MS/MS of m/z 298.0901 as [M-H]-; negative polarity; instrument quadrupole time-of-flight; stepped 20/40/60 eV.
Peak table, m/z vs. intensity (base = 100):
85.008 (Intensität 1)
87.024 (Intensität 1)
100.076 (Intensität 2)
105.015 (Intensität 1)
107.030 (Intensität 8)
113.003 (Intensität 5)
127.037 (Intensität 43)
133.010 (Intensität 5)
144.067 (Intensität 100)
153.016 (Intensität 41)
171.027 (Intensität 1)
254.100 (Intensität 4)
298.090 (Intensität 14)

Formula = C14H15F2NO4
Smiles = O=C(O)CC1CN(C(=O)Cc2cc(F)ccc2F)CCO1
